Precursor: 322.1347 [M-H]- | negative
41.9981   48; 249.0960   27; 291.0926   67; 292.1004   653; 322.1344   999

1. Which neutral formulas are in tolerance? C15H27Cl2NO2 (+0.3 ppm), C12H15F2N9 (+0.4 ppm), C8H20F3N5O5 (+1.0 ppm), C19H18FN3O (-4.4 ppm); 17 CHNOPSFCl formulas within 5 ppm
2. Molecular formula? C19H18FN3O
3. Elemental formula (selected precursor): C19H17FN3O-
4. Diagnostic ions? 41.9981 = cyanate
5. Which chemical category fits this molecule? Organoheterocyclic compounds > Indoles and derivatives > Indoles
6. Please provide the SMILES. CNCc1ccc(-c2[nH]c3cc(F)cc4c3c2CCNC4=O)cc1
7. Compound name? Rucaparib
8. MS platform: Orbitrap ID-X
9. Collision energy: stepped or merged NCE 20/45/60
